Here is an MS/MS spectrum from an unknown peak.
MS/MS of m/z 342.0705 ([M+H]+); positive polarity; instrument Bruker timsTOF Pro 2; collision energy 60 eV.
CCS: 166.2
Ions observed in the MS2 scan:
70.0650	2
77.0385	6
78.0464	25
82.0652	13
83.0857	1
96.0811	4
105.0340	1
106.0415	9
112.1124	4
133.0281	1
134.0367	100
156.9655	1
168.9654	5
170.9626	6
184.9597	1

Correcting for [M+H]+, the parent compound comes out at 342.0705 - 1.0073 = 341.0632 Da.
Allowing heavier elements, C15H20BrNO3 fits at +1.7 ppm (RDBE 6).
Given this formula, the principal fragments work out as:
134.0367 C8H6O2+, loss of C7H15BrNO
106.0415 C7H6O+, loss of C8H15BrNO2
82.0652 C5H8N+, loss of C10H13BrO3
78.0464 C6H6+, loss of C9H15BrNO3
77.0385 C6H5+, loss of C9H16BrNO3; phenyl
Substructure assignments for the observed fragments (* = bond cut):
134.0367 *c1ccccc1C(*)C(=O)O
78.0464 *c1ccccc1*
77.0385 *c1ccccc1*
Formula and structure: C15H20BrNO3; CCC1(O)CCN(C(C(=O)O)c2ccccc2Br)CC1
